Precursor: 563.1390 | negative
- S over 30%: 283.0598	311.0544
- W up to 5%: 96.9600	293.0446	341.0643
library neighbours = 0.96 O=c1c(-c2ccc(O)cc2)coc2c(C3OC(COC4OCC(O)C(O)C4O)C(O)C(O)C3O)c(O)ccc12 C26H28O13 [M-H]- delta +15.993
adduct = [M-H]-
formula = C26H28O14
precursor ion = C26H27O14-
class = Isoflavonoids / Isoflavonoid C-glycosides
smiles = O=c1c(-c2ccc(O)cc2)coc2c(C3OC(CO)C(O)C(OC4OCC(O)C(O)C4O)C3O)c(O)cc(O)c12
instrument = Orbitrap ID-X
collision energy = NCE 45
